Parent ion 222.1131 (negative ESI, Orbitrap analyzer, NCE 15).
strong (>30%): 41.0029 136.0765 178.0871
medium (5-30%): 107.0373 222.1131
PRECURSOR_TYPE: [M-H]-
Exact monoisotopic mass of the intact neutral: 223.1208
Chemical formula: C12H17NO3
Major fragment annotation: 178.0871 C10H12NO2-, 136.0765 C8H10NO-, 107.0373 C6H5NO-, 41.0029 C2HO-
Predicted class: Benzene and substituted derivatives / Anilides
Annotated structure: CCOc1ccc(NC(=O)CC(C)O)cc1
Proper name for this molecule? Bucetin
